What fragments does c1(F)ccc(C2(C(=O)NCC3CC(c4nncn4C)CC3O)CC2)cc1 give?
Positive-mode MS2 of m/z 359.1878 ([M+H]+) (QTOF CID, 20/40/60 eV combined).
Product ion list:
ions <- data.frame(mz = c(109.0459, 115.0552, 133.0456, 135.0615, 162.1035, 180.1140, 341.1782, 359.1886),
  intensity = c(102, 255, 132, 783, 226, 31, 329, 1000))
